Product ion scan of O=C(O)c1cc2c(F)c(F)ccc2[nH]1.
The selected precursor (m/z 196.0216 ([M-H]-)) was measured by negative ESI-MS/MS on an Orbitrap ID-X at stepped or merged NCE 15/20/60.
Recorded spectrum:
s (30-100%): 152.031. m (5-30%): 112.019	132.025	196.021.
